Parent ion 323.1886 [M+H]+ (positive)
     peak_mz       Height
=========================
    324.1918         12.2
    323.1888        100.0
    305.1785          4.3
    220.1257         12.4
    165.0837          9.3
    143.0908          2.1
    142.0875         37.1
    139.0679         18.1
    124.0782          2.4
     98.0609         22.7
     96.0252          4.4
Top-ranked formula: C16H23FN4O2
Top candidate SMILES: C1(=O)CCCN1CC(O)CN1CCN(c2ccc(F)cn2)CC1
Record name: 1-{3-[4-(5-fluoropyridin-2-yl)piperazin-1-yl]-2-hydroxypropyl}pyrrolidin-2-one
MS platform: Bruker timsTOF Pro 2
CE: stepped 20/40/60 eV
Collision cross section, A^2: 175.3
